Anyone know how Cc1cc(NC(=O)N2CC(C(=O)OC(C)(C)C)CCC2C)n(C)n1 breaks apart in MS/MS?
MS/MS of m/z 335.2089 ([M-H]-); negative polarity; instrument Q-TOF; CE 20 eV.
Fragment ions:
big peaks (30-100%): [110.072 [C5H8N3-], 124.076 [C7H10NO-], 335.207 [C17H27N4O3-]]
mid-size peaks (5-30%): [95.048, 261.134 [C13H17N4O2-]]
Ion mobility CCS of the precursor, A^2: 212.2
